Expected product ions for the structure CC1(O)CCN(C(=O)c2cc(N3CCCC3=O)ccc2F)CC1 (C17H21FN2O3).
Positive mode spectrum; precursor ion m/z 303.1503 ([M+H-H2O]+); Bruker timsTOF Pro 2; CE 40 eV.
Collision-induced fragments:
tall, above 30% of base peak: 206.062 [C11H9FNO2+] | medium, 5-30%: 150.035 [C8H5FNO+], 178.067 [C10H9FNO+] | short, below 5%: 79.054 [C6H7+], 81.070 [C6H9+]
